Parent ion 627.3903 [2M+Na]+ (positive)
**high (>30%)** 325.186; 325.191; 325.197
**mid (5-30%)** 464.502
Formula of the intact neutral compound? C18H26N2O2. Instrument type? Bruker timsTOF Pro 2. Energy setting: 60 eV. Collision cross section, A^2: 263.4.
